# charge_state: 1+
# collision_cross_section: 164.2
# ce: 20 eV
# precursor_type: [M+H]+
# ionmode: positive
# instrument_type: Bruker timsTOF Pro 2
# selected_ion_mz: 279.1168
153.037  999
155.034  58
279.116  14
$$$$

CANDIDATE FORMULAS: C14H18N2O2S (+2.2 ppm), C16H16F2O2 (-8.3 ppm), C15H19O3P (+8.4 ppm), C6H17ClF2N6O2 (+9.2 ppm); 28 CHNOPSFCl formulas within 10 ppm
FORMULA: C14H18N2O2S
SMILES: CCc1cc(C(=O)N(C)Cc2cc(C)on2)sc1C
NAME: 4-ethyl-N,5-dimethyl-N-[(5-methyl-1,2-oxazol-3-yl)methyl]thiophene-2-carboxamide
